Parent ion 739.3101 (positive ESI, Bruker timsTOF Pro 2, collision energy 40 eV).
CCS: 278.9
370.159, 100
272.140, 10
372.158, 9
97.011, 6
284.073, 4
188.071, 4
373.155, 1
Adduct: [2M+H]+
Formula: C20H23N3O2S
Rdbe: 11
Smiles: O=C(c1cccc(N2CCCC2=O)c1)N1CCN(Cc2ccsc2)CC1
